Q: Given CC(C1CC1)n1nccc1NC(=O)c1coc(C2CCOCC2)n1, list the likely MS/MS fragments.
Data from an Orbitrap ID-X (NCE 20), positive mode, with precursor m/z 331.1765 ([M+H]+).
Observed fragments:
peak_mz     rel. int. % label
331.1757    12          C17H23N4O3+
263.1138    100         C12H15N4O3+
245.1033    7           C12H13N4O2+
198.0759    5
69.0697     11          C5H9+
